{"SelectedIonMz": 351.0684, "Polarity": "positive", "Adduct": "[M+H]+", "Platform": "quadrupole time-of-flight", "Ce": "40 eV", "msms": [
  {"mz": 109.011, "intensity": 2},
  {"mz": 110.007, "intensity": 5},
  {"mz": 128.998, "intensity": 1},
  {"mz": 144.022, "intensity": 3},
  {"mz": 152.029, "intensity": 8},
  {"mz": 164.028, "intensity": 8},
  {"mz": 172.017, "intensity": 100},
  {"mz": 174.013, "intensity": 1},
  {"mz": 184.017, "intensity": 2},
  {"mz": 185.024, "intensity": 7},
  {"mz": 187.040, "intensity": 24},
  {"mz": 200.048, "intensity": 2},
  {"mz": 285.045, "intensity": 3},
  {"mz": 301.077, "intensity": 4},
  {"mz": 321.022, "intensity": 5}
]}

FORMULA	C15H15ClN4O2S
SMILES	COc1cc(NCc2nc(-c3cccs3)n[nH]2)c(OC)cc1Cl
NAME	4-chloro-2,5-dimethoxy-N-{[3-(thiophen-2-yl)-1H-1,2,4-triazol-5-yl]methyl}aniline
